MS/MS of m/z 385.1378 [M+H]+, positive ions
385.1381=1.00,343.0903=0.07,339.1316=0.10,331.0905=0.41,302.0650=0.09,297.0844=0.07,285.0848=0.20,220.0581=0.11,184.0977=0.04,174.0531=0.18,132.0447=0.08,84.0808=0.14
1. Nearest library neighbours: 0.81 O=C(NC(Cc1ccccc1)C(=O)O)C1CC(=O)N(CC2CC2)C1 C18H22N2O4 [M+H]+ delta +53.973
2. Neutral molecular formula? C18H19F3N2O4
3. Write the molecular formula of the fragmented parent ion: C18H20F3N2O4+
4. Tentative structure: O=C(NC(C(=O)O)c1ccccc1C(F)(F)F)C1CC(=O)N(CC2CC2)C1
5. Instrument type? Bruker timsTOF Pro 2
6. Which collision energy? 20 eV
7. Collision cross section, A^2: 187.3
